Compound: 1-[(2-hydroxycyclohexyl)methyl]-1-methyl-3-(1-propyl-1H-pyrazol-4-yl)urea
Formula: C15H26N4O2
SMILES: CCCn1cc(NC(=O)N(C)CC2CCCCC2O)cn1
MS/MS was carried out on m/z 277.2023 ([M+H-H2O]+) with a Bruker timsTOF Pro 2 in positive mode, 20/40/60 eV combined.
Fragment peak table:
mz,intensity
277.2030,100
126.1284,65
95.0860,41
152.0818,32
110.0351,18
67.0543,10
183.1244,8
93.0701,5
124.0880,3
77.0388,2
195.1256,2
CCS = 170.3
